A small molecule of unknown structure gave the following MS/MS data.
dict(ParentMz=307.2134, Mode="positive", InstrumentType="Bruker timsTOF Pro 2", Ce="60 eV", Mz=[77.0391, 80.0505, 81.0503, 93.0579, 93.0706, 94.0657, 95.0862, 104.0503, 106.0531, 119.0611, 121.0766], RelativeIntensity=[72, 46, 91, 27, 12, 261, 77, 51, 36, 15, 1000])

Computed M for [M+H]+: 307.2134 - 1.0073 = 306.2061
Only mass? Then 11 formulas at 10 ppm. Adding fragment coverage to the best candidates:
C9H26N10S -0.5 ppm, 31%
C16H26N4O2 +1.8 ppm, 95%
C9H23FN10O +6.8 ppm, 27%
C13H30N4O2S -9.2 ppm, 10%
C14H25F3N4 +9.8 ppm, 31%
Looks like C16H26N4O2 is the answer: fragments fit, +1.8 ppm, RDBE 6.
Product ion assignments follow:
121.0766 C7H9N2+, loss of C9H18N2O2
104.0503 C7H6N+, loss of C9H21N3O2
95.0862 C7H11+, loss of C9H16N4O2
94.0657 C6H8N+, loss of C10H19N3O2
77.0391 C6H5+, loss of C10H22N4O2
For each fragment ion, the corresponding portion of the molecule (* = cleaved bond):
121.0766 *C1CCCc2cn[nH]c21
95.0862 *CC1CCC(*)CC1
94.0657 *NC1CCC(*)CC1
Final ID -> C1CCc2cn[nH]c2C1NC(=O)NC1CCC(COC)CC1 | C16H26N4O2
